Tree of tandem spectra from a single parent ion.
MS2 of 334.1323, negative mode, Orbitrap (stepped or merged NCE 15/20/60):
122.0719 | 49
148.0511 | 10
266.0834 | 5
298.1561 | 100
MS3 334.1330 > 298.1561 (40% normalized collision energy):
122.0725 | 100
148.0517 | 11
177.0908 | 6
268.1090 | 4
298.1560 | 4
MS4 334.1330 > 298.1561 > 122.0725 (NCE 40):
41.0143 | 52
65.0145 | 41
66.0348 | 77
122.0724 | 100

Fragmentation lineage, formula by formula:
C17H21ClN3O2- -(ClH)-> C17H20N3O2- -(C11H12O2)-> C6H8N3-
1. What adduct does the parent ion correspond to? [M+Cl]-
2. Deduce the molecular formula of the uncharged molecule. C17H21N3O2
3. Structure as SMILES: COc1ccc(CC(C)C(=O)Nc2cc(C3CC3)[nH]n2)cc1
